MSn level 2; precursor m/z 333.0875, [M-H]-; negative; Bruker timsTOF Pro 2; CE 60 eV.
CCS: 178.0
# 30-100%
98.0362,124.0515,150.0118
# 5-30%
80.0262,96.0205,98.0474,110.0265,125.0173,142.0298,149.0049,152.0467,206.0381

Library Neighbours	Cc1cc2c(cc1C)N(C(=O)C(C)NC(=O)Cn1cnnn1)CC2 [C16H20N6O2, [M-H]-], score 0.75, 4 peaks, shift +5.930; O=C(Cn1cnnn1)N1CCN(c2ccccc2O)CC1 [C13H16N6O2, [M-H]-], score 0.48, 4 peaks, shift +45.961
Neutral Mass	334.0945
Formula	C14H15ClN6O2
Fragments	206.0381 C11H9ClNO-, 150.0118 C8H5ClN-, 149.0049 C8H4ClN-, 142.0298 C9H4NO-, 125.0173 C7H6Cl-, 110.0265 C5H4NO2-, 98.0474 C2H4N5-, 96.0205 C3H2N3O-
Smiles	CC(NC(=O)Cn1cnnn1)C(=O)N1Cc2ccc(Cl)cc2C1
